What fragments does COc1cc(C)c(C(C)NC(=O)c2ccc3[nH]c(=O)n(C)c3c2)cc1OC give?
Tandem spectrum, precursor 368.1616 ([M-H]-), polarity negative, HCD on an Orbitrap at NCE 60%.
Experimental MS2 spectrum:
**large, over 30%** 146.0479 [C8H6N2O-] 164.0709
**medium, 5 to 30%** 41.9980 [CNO-] 123.0444 132.0324 [C7H4N2O-] 147.0556 [C8H7N2O-] 149.0348 149.0478 190.0613 [C9H8N3O2-]
